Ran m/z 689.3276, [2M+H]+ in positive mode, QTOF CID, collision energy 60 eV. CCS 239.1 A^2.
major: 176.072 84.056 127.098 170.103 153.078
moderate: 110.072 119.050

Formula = C16H20N6O3
Fragments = 176.072 C10H10NO2+; 170.103 C6H12N5O+; 153.078 C6H9N4O+; 127.098 C5H11N4+; 84.056 C3H6N3+
Smiles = CC(NC(=O)NC(C)c1nncn1C)c1ccc2c(c1)NC(=O)CO2
